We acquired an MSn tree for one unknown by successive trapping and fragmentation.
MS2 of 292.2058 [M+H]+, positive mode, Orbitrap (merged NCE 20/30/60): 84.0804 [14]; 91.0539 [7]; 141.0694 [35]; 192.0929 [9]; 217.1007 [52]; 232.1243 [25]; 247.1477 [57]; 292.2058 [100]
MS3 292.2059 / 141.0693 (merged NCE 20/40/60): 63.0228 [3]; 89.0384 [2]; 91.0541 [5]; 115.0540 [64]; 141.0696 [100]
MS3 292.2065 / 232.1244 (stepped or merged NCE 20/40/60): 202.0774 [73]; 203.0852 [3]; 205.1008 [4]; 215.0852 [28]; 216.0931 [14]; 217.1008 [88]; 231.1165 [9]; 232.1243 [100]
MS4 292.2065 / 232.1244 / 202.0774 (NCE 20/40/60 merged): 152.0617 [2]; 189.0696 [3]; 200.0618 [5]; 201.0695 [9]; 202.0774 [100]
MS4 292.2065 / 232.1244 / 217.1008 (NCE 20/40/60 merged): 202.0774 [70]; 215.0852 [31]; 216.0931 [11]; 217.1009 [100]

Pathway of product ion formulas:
C21H26N+, minus C10H17N gives C11H9+
C21H26N+, minus C3H10N gives C18H16+, minus C2H6 gives C16H10+
C21H26N+, minus C3H10N gives C18H16+, minus CH3 gives C17H13+
{"formula": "C21H25N", "smiles": "c12ccccc1C(C)(C)c1ccccc1C2=CCCN(C)C", "name": "Melitracen"}
